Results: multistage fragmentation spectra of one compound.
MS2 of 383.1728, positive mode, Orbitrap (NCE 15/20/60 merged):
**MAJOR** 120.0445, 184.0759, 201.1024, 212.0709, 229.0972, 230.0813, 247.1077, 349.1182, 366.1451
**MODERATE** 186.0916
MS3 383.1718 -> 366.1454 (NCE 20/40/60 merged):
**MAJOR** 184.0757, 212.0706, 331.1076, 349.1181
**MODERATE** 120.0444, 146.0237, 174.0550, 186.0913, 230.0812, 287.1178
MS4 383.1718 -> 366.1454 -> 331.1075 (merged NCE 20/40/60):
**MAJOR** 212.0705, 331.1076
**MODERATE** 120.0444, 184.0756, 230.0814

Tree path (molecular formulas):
C20H23N4O4+ -(H3N)-> C20H20N3O4+ -(H5NO)-> C20H15N2O3+
Adduct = [M+H]+
Formula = C20H22N4O4
Smiles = c1ccc(NC(=O)CCCCC(=O)Nc2ccccc2C(N)=O)c(C(N)=O)c1
Name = N,N'-bis(2-carbamoylphenyl)hexanediamide
